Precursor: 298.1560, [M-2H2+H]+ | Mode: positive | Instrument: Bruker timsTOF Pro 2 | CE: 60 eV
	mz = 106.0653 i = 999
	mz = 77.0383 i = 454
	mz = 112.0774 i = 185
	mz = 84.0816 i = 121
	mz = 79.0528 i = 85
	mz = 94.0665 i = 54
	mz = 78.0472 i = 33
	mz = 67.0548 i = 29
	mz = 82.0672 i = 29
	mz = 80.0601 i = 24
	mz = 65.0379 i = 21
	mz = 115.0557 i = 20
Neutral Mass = 301.1790
Formula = C17H23N3O2
Precursor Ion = C17H20N3O2+
Rdbe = 8
Smiles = C1CC(C(=O)NC2CC2)CCN1C(=O)CNc1ccccc1
